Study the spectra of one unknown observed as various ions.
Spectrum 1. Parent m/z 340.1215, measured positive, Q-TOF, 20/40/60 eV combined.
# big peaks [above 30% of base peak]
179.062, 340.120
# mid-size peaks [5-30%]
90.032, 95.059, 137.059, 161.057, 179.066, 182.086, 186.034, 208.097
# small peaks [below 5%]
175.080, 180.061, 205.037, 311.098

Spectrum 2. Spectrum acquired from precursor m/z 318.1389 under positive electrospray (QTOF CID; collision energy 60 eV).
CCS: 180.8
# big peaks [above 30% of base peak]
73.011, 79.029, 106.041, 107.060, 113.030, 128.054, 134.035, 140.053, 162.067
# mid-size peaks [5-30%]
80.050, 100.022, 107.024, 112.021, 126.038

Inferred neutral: 317.1323 from 340.1215 as [M+Na]+, 317.1316 from 318.1389 as [M+H]+
{"formula": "C15H19N5OS", "fragments": "from the [M+H]+ precursor, 162.067 C8H8N3O+; 140.053 C7H10NS+; 134.035 C6H4N3O+; 128.054 C6H10NS+; 106.041 C5H4N3+", "smiles": "Cc1cnc(C(C)CNC(=O)Nc2cnc(C3CC3)nc2)s1"}
